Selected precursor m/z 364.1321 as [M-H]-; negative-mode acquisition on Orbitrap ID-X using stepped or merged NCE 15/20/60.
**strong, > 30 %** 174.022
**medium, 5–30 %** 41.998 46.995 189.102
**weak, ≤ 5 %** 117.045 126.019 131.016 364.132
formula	C17H23N3O4S
smiles	CSCCC(NC(=O)N1c2ccccc2NC(=O)C1C(C)C)C(=O)O
